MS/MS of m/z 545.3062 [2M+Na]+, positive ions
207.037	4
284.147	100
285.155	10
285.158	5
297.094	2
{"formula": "C13H19N5O", "fragments": "284.147 C13H19N5NaO+", "instrument": "Bruker timsTOF Pro 2", "collision_energy": "stepped 20/40/60 eV", "ccs": "231.7"}
